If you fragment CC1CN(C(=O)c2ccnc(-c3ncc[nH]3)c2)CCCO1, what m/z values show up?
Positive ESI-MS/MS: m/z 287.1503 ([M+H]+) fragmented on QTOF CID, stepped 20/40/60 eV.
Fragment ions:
# BIG PEAKS (above 30% of base peak)
144.0566 [C8H6N3+], 287.1523 [C15H19N4O2+]
# MID-SIZE PEAKS (5-30%)
117.0455 [C7H5N2+], 172.0533, 174.1036, 190.0622
# SMALL PEAKS (below 5%)
146.0715 [C8H8N3+]
